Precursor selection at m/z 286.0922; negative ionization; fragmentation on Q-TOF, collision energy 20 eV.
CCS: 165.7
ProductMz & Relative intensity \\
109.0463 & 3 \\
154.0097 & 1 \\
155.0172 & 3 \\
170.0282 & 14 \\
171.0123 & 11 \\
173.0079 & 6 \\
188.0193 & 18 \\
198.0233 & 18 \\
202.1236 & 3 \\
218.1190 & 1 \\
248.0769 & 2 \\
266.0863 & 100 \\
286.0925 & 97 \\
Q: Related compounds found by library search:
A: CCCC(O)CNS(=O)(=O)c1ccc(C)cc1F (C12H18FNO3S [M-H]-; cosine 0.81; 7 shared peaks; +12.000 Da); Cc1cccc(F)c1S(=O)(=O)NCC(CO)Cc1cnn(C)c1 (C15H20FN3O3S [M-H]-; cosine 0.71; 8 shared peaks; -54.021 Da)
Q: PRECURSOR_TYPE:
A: [M-H]-
Q: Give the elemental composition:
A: C13H18FNO3S
Q: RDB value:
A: 5
Q: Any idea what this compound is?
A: 2-fluoro-N-[(2-hydroxycyclopentyl)methyl]-4-methylbenzene-1-sulfonamide
Q: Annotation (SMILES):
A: Cc1ccc(S(=O)(=O)NCC2CCCC2O)c(F)c1
